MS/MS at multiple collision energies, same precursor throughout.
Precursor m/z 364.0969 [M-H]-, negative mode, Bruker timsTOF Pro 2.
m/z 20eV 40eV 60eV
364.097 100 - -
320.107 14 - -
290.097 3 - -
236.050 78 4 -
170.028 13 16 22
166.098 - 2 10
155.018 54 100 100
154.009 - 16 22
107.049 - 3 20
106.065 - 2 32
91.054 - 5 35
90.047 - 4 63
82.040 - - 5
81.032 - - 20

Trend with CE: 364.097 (C16H18N3O5S-) dominant early, 155.018 (C7H7O2S-) dominant late.
1. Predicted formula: C16H19N3O5S
2. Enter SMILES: Cc1cc(S(=O)(=O)Nc2ccn(C3CCOCC3)n2)ccc1C(=O)O
